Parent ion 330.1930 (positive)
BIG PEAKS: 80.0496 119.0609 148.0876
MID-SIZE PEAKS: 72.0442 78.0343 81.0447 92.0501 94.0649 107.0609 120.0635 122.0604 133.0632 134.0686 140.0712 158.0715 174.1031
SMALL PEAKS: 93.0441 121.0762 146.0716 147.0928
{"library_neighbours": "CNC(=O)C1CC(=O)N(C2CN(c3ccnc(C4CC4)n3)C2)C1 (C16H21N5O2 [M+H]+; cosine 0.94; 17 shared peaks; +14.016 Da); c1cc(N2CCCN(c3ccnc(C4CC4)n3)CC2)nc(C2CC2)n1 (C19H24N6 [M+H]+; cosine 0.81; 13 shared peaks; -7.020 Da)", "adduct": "[M+H]+", "formula": "C17H23N5O2", "fragments": "174.1031 C10H12N3+, 158.0715 C9H8N3+, 148.0876 C8H10N3+, 119.0609 C7H7N2+, 107.0609 C6H7N2+, 92.0501 C6H6N+, 81.0447 C4H5N2+, 80.0496 C5H6N+", "smiles": "CN(C)C(=O)C1CC(=O)N(C2CN(c3ccnc(C4CC4)n3)C2)C1", "instrument": "Bruker timsTOF Pro 2", "collision_energy": "60 eV", "ccs": "182.9"}
